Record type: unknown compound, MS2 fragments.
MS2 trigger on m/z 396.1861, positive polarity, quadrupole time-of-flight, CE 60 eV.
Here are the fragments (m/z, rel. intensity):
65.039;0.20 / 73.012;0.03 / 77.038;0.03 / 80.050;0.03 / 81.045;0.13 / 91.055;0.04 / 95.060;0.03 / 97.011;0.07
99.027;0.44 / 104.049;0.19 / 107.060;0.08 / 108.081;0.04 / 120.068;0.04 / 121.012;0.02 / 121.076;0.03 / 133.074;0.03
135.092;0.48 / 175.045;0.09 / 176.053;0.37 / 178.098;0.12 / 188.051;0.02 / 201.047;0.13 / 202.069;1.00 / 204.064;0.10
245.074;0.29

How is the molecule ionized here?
[M+H]+
Best-fit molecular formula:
C21H25N5OS
SMILES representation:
Cc1nc(-c2ccccc2)sc1C(C)NC(=O)N1CCC(c2ccn[nH]2)CC1
